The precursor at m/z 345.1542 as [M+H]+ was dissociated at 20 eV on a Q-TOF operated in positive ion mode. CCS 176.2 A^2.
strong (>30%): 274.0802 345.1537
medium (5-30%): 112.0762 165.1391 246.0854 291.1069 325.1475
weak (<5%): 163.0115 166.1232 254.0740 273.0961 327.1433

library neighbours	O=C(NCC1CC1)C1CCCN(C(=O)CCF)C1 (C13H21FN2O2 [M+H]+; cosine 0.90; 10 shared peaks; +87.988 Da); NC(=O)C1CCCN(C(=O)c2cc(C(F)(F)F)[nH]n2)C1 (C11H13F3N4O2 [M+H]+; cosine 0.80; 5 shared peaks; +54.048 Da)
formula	C15H19F3N4O2
precursor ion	C15H20F3N4O2+
fragments	325.1475 C15H19F2N4O2+; 274.0802 C11H11F3N3O2+; 112.0762 C6H10NO+
neutral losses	FH (hydrogen fluoride) to 325.1475
groups	amide, piperidine, pyrazole, trifluoromethyl
smiles	O=C(NCC1CC1)C1CCCN(C(=O)c2[nH]ncc2C(F)(F)F)C1
